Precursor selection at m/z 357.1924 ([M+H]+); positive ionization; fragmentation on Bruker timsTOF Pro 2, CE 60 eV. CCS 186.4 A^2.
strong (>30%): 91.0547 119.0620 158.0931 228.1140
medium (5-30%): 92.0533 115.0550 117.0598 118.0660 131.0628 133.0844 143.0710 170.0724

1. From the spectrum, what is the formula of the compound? C19H24N4O3
2. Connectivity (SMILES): Cc1nc(C(=O)N2CCCCC2C(=O)O)nn1-c1ccccc1C(C)C
